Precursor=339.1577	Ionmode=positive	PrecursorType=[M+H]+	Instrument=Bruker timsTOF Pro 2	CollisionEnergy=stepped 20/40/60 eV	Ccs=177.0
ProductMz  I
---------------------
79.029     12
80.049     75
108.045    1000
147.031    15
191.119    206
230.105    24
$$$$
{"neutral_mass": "338.1491", "precursor_ion": "C17H19N6O2+", "fragments": "191.119 C11H15N2O+, 108.045 C6H6NO+, 80.049 C5H6N+", "formula": "C17H18N6O2", "rdbe": "12", "groups": "amide, piperidine, pyrimidine", "name": "2-{5-[1-(1-methyl-1H-pyrrole-2-carbonyl)piperidin-2-yl]-1,2,4-oxadiazol-3-yl}pyrimidine", "smiles": "C(=O)(c1cccn1C)N1CCCCC1c1nc(-c2ncccn2)no1"}
